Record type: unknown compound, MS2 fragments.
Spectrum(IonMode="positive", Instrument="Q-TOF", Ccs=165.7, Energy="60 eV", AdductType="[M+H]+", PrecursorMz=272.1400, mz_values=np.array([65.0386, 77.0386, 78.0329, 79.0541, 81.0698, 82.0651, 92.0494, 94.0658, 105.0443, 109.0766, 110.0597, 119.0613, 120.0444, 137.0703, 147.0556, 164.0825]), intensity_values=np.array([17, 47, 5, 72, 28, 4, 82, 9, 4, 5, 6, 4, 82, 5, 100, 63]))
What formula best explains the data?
C15H17N3O2
Groups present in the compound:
amide; furan; pyrimidine
Elucidated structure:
Cc1oc2ncnc(NC(=O)C3CC3C3CC3)c2c1C
